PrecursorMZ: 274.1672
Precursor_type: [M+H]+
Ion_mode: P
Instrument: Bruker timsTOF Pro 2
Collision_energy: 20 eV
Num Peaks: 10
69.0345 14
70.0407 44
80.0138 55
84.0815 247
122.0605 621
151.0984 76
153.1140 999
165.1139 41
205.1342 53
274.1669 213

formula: C14H19N5O
groups: tertiary amine, piperidine
smiles: o1ncc(CN2CCCCC2c2nc[nH]n2)c1C1CC1
